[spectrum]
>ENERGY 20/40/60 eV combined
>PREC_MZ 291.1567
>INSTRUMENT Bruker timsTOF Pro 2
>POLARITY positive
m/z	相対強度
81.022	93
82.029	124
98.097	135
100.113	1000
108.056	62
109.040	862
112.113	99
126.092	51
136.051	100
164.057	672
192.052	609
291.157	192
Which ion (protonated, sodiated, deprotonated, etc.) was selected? [M+H]+
Identify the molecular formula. C13H18N6O2
Assigned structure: CC1CCCN(C(=O)Cn2nnc3c(cnn3C)c2=O)C1
